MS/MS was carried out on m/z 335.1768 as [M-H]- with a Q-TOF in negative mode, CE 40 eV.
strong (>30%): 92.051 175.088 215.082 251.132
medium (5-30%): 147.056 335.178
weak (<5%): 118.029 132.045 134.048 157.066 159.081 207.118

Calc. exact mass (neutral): 336.1838
What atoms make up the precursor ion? C21H23N2O2-
Exercise: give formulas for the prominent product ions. 251.132 C17H17NO-, 175.088 C10H11N2O-, 92.051 C6H6N-
Annotation, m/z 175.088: C10H11N2O-
Neutral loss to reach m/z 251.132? C4H6NO
Which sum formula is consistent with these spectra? C21H24N2O2
Rings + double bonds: 11
Functional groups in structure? amide, benzene ring
Structure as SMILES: Cc1ccc(CCC(=O)Nc2ccc(C(=O)NC3CC3)cc2)c(C)c1
